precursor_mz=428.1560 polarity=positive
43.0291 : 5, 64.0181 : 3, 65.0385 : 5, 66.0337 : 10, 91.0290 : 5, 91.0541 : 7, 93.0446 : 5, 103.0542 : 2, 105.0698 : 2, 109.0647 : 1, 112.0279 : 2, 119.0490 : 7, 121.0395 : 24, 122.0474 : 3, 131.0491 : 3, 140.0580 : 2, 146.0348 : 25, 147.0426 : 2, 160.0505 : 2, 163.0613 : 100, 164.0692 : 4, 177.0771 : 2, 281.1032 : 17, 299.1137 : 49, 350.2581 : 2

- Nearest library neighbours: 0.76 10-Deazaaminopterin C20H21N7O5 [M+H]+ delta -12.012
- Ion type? [M+H]+
- Formulas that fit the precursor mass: C20H21N5O6 (-1.1 ppm), C15H24F3N5O4S (-3.2 ppm), C13H27F2NO12 (-3.3 ppm); 89 CHNOPSFCl formulas within 5 ppm
- What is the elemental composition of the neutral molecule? C20H21N5O6
- Identify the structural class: Organic acids and derivatives > Carboxylic acids and derivatives > Amino acids, peptides, and analogues
- Best-matching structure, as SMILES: Nc1nc(=O)c2c(CCc3ccc(C(=O)NC(CCC(=O)O)C(=O)O)cc3)c[nH]c2[nH]1
- MS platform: Orbitrap ID-X, MSn scans merged into one pseudo-MS2
- Collision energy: NCE 20/30/40/60 merged
